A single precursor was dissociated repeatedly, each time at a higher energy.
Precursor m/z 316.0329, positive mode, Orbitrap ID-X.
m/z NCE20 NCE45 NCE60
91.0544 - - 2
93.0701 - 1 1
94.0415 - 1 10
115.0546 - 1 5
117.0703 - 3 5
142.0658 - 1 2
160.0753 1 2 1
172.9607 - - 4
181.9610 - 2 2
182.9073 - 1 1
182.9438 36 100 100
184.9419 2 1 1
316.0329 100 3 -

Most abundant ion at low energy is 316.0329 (C16H15BrNO+); at high energy it is 182.9438 (C7H4BrO+).
ADDUCT: [M+H]+
FORMULA: C16H14BrNO
SMILES: O=C(c1ccccc1Br)N1CCc2ccccc2C1
